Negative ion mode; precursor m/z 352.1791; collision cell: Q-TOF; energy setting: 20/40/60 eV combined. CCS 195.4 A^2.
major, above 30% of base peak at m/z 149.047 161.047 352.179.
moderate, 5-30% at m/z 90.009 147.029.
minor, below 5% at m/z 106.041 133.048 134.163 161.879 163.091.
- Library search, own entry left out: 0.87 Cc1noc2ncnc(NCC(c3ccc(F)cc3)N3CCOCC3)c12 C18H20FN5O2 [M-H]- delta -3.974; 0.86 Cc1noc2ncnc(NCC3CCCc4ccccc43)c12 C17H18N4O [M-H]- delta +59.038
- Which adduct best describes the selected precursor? [M-H]-
- Neutral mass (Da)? 353.1852
- Identify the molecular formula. C19H23N5O2
- formula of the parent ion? C19H22N5O2-
- Exercise: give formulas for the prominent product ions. 161.047 C7H5N4O-, 149.047 C6H5N4O-, 147.029 C6H3N4O-, 106.041 C5H4N3-, 90.009 C4N3-
- Sum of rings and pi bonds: 11
- Annotated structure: Cc1cccc(C(CNc2ncnc3onc(C)c23)N2CCOCC2)c1
